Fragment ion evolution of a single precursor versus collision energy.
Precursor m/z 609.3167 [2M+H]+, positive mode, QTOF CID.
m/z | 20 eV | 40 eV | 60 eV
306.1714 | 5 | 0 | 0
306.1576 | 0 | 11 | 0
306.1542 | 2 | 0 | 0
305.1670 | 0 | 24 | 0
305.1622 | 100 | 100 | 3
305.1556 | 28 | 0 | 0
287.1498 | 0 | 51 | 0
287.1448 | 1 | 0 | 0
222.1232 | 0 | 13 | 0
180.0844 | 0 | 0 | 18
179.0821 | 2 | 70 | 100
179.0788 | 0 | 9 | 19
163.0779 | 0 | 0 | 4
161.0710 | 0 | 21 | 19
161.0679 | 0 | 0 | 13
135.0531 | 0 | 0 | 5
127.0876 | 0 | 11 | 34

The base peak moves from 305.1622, C15H21N4O3+, at the lowest energy to 179.0821, C9H11N2O2+, at the highest.
Top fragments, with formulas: 305.1622 C15H21N4O3+, 287.1498 C15H19N4O2+, 222.1232 C11H16N3O2+, 179.0821 C9H11N2O2+, 161.0710 C9H9N2O+, 127.0876 C6H11N2O+
What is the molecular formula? C15H20N4O3
Connectivity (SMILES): Cc1cc(CN(C)C(=O)c2n[nH]c3c2CC(C)OC3C)no1
